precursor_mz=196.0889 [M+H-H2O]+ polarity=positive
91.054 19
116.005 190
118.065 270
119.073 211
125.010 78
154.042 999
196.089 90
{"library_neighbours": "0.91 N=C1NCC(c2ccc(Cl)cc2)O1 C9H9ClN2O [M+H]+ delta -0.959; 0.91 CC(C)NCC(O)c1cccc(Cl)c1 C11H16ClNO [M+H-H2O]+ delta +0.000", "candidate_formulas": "C11H16ClNO (+0.7 ppm), C6H13F2N3O3 (-1.5 ppm), C7H17FNO3P (-3.8 ppm); 6 CHNOPSFCl formulas within 5 ppm", "formula": "C11H16ClNO", "fragments": "154.042 C8H9ClN+; 119.073 C8H9N+; 118.065 C8H8N+", "neutral_losses": "C3H6 (propene) to 154.042", "smiles": "C(C)(C)NCC(O)c1ccccc1Cl", "name": "Clorprenaline", "instrument": "Orbitrap ID-X", "collision_energy": "NCE 30"}
